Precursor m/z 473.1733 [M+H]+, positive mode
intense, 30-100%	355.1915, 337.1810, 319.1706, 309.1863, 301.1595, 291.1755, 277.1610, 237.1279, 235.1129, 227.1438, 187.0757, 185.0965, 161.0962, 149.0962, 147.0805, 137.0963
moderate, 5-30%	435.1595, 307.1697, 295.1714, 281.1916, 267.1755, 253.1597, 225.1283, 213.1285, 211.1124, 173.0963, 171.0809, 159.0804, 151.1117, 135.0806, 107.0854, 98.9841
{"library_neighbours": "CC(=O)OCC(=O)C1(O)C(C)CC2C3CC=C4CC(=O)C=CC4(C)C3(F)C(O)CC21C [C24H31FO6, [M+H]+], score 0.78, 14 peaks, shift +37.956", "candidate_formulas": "C22H30FO8P (-0.4 ppm), C19H28F4N2O5S (+1.1 ppm), C33H22F2O (+4.6 ppm); 155 CHNOPSFCl formulas within 5 ppm", "formula": "C22H30FO8P", "instrument": "Orbitrap ID-X", "collision_energy": "NCE 20%"}
